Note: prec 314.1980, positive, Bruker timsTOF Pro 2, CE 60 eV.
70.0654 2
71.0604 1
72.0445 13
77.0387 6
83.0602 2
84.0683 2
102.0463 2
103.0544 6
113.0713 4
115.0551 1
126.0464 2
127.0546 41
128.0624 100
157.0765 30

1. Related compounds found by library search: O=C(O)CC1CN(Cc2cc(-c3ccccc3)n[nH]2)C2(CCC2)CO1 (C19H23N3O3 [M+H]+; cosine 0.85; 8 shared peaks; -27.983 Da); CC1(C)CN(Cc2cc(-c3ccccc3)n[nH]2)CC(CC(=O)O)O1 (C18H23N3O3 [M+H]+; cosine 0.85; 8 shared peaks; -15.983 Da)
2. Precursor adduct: [M+H]+
3. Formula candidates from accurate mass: C17H23N5O (+1.5 ppm), C14H24FN5O2 (-2.2 ppm), C10H28N5O4P (+9.0 ppm); 17 CHNOPSFCl formulas within 10 ppm
4. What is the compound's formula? C17H23N5O
5. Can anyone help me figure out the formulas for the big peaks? 157.0765 C10H9N2+, 77.0387 C6H5+, 72.0445 C3H6NO+
6. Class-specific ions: 77.0387 = phenyl
7. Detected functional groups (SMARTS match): tertiary amine; urea; benzene ring; piperazine; pyrazole
8. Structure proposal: CN(C)C(=O)N1CCN(Cc2cc(-c3ccccc3)[nH]n2)CC1
